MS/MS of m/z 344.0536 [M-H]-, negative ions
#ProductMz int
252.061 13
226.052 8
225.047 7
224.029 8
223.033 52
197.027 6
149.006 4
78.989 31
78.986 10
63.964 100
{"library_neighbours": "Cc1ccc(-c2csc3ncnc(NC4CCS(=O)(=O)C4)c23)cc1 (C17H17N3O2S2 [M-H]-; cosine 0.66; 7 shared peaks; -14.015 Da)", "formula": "C16H15N3O2S2", "fragments": "252.061 C14H10N3S-, 224.029 C12H6N3S-, 223.033 C13H7N2S-, 78.986 CH3O2S-, 63.964 O2S-", "name": "3-({5-phenylthieno[2,3-d]pyrimidin-4-yl}amino)-1lambda6-thiolane-1,1-dione", "smiles": "O=S1(=O)CCC(Nc2ncnc3scc(-c4ccccc4)c23)C1", "instrument": "Bruker timsTOF Pro 2", "collision_energy": "60 eV", "ccs": "175.1"}
